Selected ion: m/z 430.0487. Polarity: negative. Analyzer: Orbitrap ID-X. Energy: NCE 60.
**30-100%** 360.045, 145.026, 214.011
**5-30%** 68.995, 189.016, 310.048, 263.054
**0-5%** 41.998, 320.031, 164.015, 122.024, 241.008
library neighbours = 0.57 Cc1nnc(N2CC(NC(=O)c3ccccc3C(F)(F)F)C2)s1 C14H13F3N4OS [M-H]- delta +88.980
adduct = [M-H]-
formula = C17H10F9NO2
diagnostic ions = 41.998 = cyanate
smiles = O=C(Nc1ccc(C(O)(C(F)(F)F)C(F)(F)F)cc1)c1ccc(C(F)(F)F)cc1
